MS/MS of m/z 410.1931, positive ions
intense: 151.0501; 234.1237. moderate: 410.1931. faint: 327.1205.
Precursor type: [M+H]+. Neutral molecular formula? C20H23N7O3. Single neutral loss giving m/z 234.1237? C8H8N4O. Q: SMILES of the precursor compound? Cn1cc(-c2cnc(OC3CCN(C(=O)c4cnn5c4OCCC5)CC3)nc2)cn1. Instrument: Orbitrap ID-X. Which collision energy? NCE 15%.
